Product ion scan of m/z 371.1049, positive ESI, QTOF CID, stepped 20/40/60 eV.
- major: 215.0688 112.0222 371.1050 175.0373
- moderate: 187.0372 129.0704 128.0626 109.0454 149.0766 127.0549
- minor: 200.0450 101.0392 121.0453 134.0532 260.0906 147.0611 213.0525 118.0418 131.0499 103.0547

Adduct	[M+H]+
Neutral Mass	370.0963
Precursor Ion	C17H18F3N2O2S+
Fragments	215.0688 C11H10F3O+; 187.0372 C9H6F3O+; 175.0373 C8H6F3O+; 129.0704 C10H9+; 128.0626 C10H8+
Formula	C17H17F3N2O2S
Rdbe	9
Groups	amide; benzene ring; thiazole; trifluoromethyl
Smiles	FC(F)(F)Oc1cccc(C2(C(=O)NC(C)c3nccs3)CCC2)c1
